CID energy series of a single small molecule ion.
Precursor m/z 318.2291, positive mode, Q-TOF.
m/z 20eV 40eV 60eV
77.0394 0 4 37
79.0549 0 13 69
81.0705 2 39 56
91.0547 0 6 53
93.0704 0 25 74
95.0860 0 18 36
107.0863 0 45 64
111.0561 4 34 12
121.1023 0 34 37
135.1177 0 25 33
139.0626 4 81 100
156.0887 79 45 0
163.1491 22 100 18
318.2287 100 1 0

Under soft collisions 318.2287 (C17H28N5O+) leads; under hard collisions 139.0626 (C5H7N4O+) leads.
Adduct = [M+H]+
Fragments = 163.1491 C12H19+; 156.0887 C5H10N5O+; 139.0626 C5H7N4O+; 135.1177 C10H15+; 121.1023 C9H13+; 107.0863 C8H11+; 95.0860 C7H11+; 93.0704 C7H9+
Formula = C17H27N5O
Smiles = Cc1c(NC(=O)NC(C)C23CC4CC(CC(C4)C2)C3)nnn1C
Name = 1-[1-(adamantan-1-yl)ethyl]-3-(1,5-dimethyl-1H-1,2,3-triazol-4-yl)urea
